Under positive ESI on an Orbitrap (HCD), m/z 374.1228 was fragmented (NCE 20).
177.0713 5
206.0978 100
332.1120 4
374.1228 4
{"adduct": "[M+H]+", "neutral_mass": "373.1148", "formula": "C20H20FNO3S", "fragments": "332.1120 C18H19FNO2S+; 206.0978 C12H13FNO+; 177.0713 C11H10FO+", "neutral_losses": "C2H2O (ketene) to 332.1120", "groups": "ester; ketone; tertiary amine; benzene ring; thiophene; aryl fluoride", "name": "Prasugrel", "smiles": "CC(=O)Oc1cc2c(s1)CCN(C(C(=O)C1CC1)c1ccccc1F)C2"}
